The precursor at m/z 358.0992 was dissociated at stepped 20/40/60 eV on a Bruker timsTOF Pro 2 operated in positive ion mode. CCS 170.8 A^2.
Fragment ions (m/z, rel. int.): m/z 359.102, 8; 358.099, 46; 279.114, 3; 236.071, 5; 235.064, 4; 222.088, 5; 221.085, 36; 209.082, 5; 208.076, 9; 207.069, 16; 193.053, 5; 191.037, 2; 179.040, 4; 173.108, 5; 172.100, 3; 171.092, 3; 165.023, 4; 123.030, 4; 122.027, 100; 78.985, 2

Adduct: [M+H]+
Neutral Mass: 357.0914
Precursor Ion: C15H21ClN3O3S+
Fragments: 221.085 C12H14ClN2+; 207.069 C11H12ClN2+; 122.027 C3H8NO2S+
Formula: C15H20ClN3O3S
Rdbe: 7
Groups: amide; aniline nitrogen; sulfonamide; benzene ring; aryl chloride
Name: N-[2-(6-chloro-4-cyclopropyl-1,2,3,4-tetrahydroquinoxalin-1-yl)-2-oxoethyl]-N-methylmethanesulfonamide
Smiles: CN(CC(=O)N1CCN(C2CC2)c2cc(Cl)ccc21)S(C)(=O)=O
